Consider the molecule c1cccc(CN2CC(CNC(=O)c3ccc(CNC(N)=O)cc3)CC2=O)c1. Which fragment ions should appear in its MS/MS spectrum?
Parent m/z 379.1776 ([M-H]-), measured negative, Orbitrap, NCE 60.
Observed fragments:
strong (>30%): 41.998 [CNO-]
medium (5-30%): 59.025 [CH3N2O-] 149.071 [C8H9N2O-]
